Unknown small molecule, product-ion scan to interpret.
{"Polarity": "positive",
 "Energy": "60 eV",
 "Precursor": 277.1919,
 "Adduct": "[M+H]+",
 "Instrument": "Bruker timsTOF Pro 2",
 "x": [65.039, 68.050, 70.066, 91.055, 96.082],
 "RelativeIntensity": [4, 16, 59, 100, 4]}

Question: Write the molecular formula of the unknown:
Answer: C16H24N2O2
Question: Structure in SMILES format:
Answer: CC(N)C(=O)N1CCC(OCCCc2ccccc2)C1
